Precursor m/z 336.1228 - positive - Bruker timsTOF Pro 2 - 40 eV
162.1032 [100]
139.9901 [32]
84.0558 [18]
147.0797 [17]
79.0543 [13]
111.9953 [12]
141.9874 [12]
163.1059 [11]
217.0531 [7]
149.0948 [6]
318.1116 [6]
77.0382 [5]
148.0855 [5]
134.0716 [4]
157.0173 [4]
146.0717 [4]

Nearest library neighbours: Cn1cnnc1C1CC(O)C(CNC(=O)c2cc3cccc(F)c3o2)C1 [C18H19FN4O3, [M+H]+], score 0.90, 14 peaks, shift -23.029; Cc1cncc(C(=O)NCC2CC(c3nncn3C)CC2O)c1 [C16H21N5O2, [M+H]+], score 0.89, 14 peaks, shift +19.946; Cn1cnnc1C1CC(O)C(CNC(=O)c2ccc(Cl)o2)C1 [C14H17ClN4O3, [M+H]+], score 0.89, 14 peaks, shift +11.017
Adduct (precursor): [M+H]+
Exact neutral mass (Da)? 335.1149
Assigned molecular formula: C15H18ClN5O2
Annotated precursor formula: C15H19ClN5O2+
Substructures: amide; alcohol; pyridine; aryl chloride
Can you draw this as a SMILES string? Cn1cnnc1C1CC(O)C(CNC(=O)c2cncc(Cl)c2)C1
